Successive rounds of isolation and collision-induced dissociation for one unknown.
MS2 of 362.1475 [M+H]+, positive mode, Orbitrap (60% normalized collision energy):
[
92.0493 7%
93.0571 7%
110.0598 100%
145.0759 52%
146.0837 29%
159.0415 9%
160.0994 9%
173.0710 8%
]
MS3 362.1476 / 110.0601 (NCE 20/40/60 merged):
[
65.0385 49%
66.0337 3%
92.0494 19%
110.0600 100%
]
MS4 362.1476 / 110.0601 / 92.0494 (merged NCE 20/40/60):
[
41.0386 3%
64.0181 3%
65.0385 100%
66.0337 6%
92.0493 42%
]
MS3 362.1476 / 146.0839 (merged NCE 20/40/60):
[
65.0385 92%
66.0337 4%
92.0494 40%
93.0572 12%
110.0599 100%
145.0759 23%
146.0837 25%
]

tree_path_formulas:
C19H19F3N3O+, minus C10H9F3NO gives C9H10N2+
1. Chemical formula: C19H18F3N3O
2. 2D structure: Cc1ccn2c(C(=O)N(C)Cc3cccc(C(F)(F)F)c3)c(C)nc2c1
